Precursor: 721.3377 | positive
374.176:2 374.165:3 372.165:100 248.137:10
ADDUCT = [2M+Na]+
FORMULA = C16H23N5O4
FRAGMENTS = 372.165 C16H23N5NaO4+, 248.137 C11H19N3NaO2+
SMILES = C(C)(C)c1noc(C(NC(=O)Nc2cc(C)on2)C2CCOCC2)n1
INSTRUMENT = Bruker timsTOF Pro 2
COLLISION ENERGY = 20/40/60 eV combined
CCS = 275.9
